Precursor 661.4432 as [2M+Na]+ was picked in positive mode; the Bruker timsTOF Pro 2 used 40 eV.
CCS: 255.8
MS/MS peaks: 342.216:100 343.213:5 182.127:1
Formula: C18H29N3O2
Smiles: Cc1nn(C)cc1C1OCCC1NC(=O)C1CC(C(C)(C)C)C1
